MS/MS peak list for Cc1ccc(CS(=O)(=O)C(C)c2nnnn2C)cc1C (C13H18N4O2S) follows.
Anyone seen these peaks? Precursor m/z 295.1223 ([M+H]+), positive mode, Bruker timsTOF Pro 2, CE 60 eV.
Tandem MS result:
│ mass/charge │ Abund │ Annotation │
│ 77.039 │ 21 │ C6H5+ │
│ 78.047 │ 6 │  │
│ 79.055 │ 9 │  │
│ 91.055 │ 91 │ C7H7+ │
│ 93.070 │ 7 │ C7H9+ │
│ 103.055 │ 18 │ C8H7+ │
│ 104.062 │ 24 │ C8H8+ │
│ 115.055 │ 11 │  │
│ 117.071 │ 21 │ C9H9+ │
│ 119.086 │ 100 │ C9H11+ │
CCS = 159.0
